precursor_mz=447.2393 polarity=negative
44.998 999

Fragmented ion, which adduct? [M+HCOO]-. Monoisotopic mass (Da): 402.2406. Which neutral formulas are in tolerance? C24H34O5 (+1.2 ppm), C22H39FOS2 (-3.8 ppm), C12H29F3N10O2 (-4.0 ppm); 29 CHNOPSFCl formulas within 5 ppm. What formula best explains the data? C24H34O5. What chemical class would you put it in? Steroid lactones. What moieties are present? alcohol; steroid-type tetracycle. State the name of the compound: Gamabufotalin. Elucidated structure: CC12CCC(O)CC1CCC1C2C(O)CC2(C)C(c3ccc(=O)oc3)CCC12O. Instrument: Orbitrap ID-X. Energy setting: NCE 60%.
